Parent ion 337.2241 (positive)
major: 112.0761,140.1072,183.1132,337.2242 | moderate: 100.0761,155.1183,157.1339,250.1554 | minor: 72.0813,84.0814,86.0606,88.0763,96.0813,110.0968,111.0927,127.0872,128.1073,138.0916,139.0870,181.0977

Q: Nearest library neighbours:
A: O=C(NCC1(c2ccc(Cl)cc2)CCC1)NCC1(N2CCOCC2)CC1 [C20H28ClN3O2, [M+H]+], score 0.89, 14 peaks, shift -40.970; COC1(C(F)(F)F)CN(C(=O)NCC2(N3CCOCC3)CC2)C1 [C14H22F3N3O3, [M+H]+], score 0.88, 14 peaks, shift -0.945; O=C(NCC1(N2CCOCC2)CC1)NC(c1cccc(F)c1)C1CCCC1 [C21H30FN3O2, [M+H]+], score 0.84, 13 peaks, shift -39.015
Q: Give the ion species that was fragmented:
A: [M+H]+
Q: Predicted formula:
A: C17H28N4O3
Q: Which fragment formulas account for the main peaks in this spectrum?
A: 250.1554 C13H20N3O2+; 183.1132 C9H15N2O2+; 157.1339 C8H17N2O+; 140.1072 C8H14NO+; 112.0761 C6H10NO+
Q: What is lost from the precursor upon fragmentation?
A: C4H9NO (morpholine) to 250.1554
Q: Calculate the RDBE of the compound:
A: 6
Q: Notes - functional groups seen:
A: lactam; tertiary amine; urea; morpholine
Q: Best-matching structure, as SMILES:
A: O=C(NCC1CC(=O)N(C2CC2)C1)NCC1(N2CCOCC2)CC1
Q: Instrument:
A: Bruker timsTOF Pro 2
Q: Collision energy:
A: stepped 20/40/60 eV
Q: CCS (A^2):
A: 172.9
